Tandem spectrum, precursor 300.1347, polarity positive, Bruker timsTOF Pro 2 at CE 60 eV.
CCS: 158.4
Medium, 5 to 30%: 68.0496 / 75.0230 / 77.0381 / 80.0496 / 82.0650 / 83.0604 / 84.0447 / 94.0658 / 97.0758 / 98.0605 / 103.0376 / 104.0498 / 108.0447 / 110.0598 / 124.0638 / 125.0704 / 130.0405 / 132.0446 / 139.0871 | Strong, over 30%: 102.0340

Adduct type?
[M+H]+
Calculate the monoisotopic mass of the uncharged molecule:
299.1270
Determine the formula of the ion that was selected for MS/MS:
C16H18N3O3+
Product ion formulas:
139.0871 C7H11N2O+, 124.0638 C6H8N2O+, 102.0340 C7H4N+, 82.0650 C5H8N+, 68.0496 C4H6N+
Interpret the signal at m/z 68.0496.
C4H6N+
Determine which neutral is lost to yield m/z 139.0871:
C9H7NO2
Diagnostic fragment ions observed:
77.0381 = phenyl
So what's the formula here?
C16H17N3O3
Rings/DBs:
10
Does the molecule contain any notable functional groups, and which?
amide; nitrile; benzene ring
What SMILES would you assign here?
Cc1noc(C)c1CN(C)C(=O)COc1cccc(C#N)c1
Compound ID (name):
2-(3-cyanophenoxy)-N-[(3,5-dimethyl-1,2-oxazol-4-yl)methyl]-N-methylacetamide
